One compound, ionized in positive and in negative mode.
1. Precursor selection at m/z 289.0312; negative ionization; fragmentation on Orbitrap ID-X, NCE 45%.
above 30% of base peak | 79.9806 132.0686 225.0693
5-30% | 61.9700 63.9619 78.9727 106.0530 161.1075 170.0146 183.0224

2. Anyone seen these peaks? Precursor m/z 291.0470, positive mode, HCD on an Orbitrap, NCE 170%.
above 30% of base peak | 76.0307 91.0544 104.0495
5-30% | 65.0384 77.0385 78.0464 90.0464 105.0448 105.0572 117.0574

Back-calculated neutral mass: 290.0385 from 289.0312 as [M-H]-; 290.0397 from 291.0470 as [M+H]+.
1. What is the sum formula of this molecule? C10H14N2O4S2
2. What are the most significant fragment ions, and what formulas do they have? from the [M-H]- precursor, 225.0693 C10H13N2O2S-, 183.0224 C7H7N2O2S-, 79.9806 H2NO2S-, 78.9727 HNO2S-, 63.9619 O2S-
3. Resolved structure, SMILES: NS(=O)(=O)c1ccc(N2CCCCS2(=O)=O)cc1
4. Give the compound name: sultiame
